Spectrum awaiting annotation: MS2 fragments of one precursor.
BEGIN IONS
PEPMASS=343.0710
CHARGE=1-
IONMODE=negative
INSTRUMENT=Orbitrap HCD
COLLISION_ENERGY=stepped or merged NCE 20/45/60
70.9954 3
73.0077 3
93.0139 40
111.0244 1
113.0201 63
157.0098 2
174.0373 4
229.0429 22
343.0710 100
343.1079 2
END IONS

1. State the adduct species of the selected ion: [M-H]-
2. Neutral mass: 344.0795
3. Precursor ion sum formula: C18H13F2N2OS-
4. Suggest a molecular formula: C18H14F2N2OS
5. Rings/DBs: 12
6. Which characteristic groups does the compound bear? amide; benzene ring; thiazole; aryl fluoride
7. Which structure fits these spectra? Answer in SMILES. Cc1csc(-c2ccc(CNC(=O)c3cc(F)cc(F)c3)cc2)n1
8. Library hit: 3,5-DIFLUORO-N-{[4-(4-METHYL-1,3-THIAZOL-2-YL)PHENYL]METHYL}BENZAMIDE
